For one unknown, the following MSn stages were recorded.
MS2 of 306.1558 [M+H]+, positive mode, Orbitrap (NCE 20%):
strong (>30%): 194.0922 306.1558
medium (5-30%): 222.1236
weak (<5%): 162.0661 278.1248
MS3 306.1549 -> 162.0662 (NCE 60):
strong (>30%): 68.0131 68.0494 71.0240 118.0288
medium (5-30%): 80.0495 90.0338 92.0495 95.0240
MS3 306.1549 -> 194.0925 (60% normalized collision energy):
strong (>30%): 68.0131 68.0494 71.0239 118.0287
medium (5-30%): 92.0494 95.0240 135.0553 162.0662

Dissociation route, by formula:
C14H20N5O3+ -(C6H12N2O2)-> C8H8N3O+
C14H20N5O3+ -(C5H8N2O)-> C9H12N3O2+
Formula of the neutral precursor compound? C14H19N5O3
Canonical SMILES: CCOc1cc(N2CC(OC)CC2c2nnc(C)o2)ncn1
